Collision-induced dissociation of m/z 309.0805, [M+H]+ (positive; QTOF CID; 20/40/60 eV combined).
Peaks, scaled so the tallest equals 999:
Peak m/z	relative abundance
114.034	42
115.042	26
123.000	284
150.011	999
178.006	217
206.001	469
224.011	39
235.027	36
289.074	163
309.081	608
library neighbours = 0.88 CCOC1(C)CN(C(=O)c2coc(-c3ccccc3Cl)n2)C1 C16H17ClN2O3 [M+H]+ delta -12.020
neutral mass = 308.0728
formula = C15H14ClFN2O2
precursor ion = C15H15ClFN2O2+
fragments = 289.074 C15H14ClN2O2+; 235.027 C11H8ClN2O2+; 206.001 C10H5ClNO2+; 178.006 C9H5ClNO+; 150.011 C8H5ClN+; 114.034 C8H4N+
smiles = O=C(c1coc(-c2ccccc2Cl)n1)N1CCCC(F)C1
